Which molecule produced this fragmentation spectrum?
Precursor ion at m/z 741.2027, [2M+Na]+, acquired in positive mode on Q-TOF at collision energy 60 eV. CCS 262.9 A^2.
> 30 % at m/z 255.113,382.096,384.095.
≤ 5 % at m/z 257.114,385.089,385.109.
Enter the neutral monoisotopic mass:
359.1070
What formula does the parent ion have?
C30H44Cl2N6NaO6S2+
Main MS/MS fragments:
382.096 C15H22ClN3NaO3S+
Determine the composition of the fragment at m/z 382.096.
C15H22ClN3NaO3S+
What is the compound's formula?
C15H22ClN3O3S
How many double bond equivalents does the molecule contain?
6
What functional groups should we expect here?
amide, sulfonamide, piperidine, aryl chloride
Structure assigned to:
1-(4-chloro-1H-pyrrole-2-carbonyl)-N-cyclopentylpiperidine-3-sulfonamide
Structure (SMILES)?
O=C(c1cc(Cl)c[nH]1)N1CCCC(S(=O)(=O)NC2CCCC2)C1
